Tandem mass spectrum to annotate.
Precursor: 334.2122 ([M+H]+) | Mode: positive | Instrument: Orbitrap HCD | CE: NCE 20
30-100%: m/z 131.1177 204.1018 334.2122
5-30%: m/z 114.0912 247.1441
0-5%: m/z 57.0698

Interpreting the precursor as [M+H]+ gives M = 334.2122 - 1.0073, i.e. 333.2049 Da.
The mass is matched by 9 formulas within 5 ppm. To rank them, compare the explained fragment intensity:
C18H27N3O3 -1.0 ppm, 100%
C13H28ClN7O +1.6 ppm, 100%
C11H24FN9O2 +3.7 ppm, 100%
Equal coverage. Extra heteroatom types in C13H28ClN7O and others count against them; C18H27N3O3 stands (-1.0 ppm, RDBE 7).
Subformula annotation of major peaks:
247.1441 C14H19N2O2+, loss of morpholine (C4H9NO)
204.1018 C12H14NO2+, loss of C6H14N2O
131.1177 C6H15N2O+, loss of C12H13NO2
114.0912 C6H12NO+, loss of C12H16N2O2
What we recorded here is 2-[(2,2-dimethylpropanoyl)amino]-N-[2-(4-morpholinyl)ethyl]benzamide, with formula C18H27N3O3 and SMILES CC(C)(C)C(=O)Nc1ccccc1C(=O)NCCN1CCOCC1.
